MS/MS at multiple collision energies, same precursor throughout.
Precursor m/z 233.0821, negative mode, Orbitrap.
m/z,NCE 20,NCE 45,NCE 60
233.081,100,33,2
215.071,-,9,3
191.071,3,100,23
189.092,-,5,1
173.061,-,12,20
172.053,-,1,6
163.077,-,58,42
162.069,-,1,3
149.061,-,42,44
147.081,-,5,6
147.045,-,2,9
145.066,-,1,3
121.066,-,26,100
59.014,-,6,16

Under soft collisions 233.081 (C13H13O4-) leads; under hard collisions 121.066 (C8H9O-) leads.
1. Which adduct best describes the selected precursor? [M-H]-
2. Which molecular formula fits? C13H14O4
3. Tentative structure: CC(=O)c1c(O)cc2c(c1C)C(=O)CC(O)C2
4. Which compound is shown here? GTRI-02
